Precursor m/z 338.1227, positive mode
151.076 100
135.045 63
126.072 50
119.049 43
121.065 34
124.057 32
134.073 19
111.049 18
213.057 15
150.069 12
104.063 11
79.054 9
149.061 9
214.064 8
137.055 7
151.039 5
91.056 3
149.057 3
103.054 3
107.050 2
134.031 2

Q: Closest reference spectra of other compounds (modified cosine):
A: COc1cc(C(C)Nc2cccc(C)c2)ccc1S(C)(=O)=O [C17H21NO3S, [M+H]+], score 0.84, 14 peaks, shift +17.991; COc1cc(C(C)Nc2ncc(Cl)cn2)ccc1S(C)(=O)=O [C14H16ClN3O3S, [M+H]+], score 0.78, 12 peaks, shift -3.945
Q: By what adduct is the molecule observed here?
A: [M+H]+
Q: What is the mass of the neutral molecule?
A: 337.1148
Q: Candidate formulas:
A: C17H20FNO3S (+1.9 ppm), C17H15N5O3 (-6.1 ppm), C11H19N3O9 (+9.8 ppm); 61 CHNOPSFCl formulas within 10 ppm
Q: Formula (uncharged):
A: C17H20FNO3S
Q: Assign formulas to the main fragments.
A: 213.057 C10H13O3S+, 134.073 C9H10O+, 126.072 C7H9FN+, 124.057 C7H7FN+, 104.063 C8H8+, 79.054 C6H7+
Q: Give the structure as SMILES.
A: c1c(C(C)Nc2ccc(C)c(F)c2)ccc(S(C)(=O)=O)c1OC
Q: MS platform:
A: Bruker timsTOF Pro 2
Q: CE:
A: 40 eV
Q: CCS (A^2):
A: 198.4
